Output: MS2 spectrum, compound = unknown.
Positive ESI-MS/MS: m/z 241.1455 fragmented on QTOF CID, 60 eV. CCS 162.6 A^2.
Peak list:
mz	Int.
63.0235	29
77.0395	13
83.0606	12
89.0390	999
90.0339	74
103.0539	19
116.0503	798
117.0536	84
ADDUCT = [M+H]+
FORMULA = C14H16N4
SMILES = Cc1cnn(CCNCc2ccc(C#N)cc2)c1
NAME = 4-({[2-(4-methyl-1H-pyrazol-1-yl)ethyl]amino}methyl)benzonitrile
